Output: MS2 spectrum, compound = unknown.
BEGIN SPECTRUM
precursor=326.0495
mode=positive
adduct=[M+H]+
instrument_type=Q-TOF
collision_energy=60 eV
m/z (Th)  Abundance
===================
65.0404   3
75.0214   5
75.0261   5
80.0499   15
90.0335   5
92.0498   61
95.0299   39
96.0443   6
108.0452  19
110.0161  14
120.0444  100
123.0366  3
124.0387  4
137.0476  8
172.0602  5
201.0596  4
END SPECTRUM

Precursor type [M+H]+; M(neutral) = 326.0495 - 1.0073 = 325.0422 Da.
With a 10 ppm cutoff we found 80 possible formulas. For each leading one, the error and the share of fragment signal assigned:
C14H12FNO5S +0.6 ppm, 100%
C12H14F3NO2S2 +1.3 ppm, 100%
C11H13F2NO6S -2.9 ppm, 100%
C15H8FN5OS -3.5 ppm, 100%
Fragment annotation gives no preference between C14H12FNO5S and C12H14F3NO2S2; C14H12FNO5S is the formula (+0.6 ppm, RDBE 9).
Consistent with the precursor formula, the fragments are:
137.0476 C7H7NO2+, loss of C7H6FO3S
120.0444 C7H6NO+, loss of C7H7FO4S
110.0161 C6H3FO+, loss of C8H10NO4S
95.0299 C6H4F+, loss of C8H9NO5S
92.0498 C6H6N+, loss of C8H7FO5S
The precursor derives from 4-(5-fluoro-2-methoxybenzenesulfonamido)benzoic acid (C14H12FNO5S), SMILES COc1ccc(F)cc1S(=O)(=O)Nc1ccc(C(=O)O)cc1.
